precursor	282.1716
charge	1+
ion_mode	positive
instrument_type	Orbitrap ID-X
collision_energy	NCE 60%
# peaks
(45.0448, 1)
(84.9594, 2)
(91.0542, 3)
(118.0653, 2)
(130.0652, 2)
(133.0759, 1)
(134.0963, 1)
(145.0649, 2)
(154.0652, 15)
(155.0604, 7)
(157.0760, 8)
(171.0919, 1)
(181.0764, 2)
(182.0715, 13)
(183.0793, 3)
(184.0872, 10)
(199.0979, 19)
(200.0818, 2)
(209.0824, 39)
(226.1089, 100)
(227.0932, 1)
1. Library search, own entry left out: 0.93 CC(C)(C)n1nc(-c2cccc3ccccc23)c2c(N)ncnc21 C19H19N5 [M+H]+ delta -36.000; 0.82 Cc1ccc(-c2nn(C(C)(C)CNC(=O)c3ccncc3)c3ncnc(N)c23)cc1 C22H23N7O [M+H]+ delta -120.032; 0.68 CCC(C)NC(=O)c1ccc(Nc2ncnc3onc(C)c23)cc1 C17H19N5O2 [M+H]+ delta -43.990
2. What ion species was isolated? [M+H]+
3. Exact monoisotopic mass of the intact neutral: 281.1640
4. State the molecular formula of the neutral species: C16H19N5
5. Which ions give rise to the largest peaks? 226.1089 C12H12N5+, 209.0824 C12H9N4+
6. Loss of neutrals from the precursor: C4H8 (butene) to 226.1089
7. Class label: Azoles / Pyrazoles
8. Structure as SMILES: Cc1ccc(-c2nn(C(C)(C)C)c3ncnc(N)c23)cc1
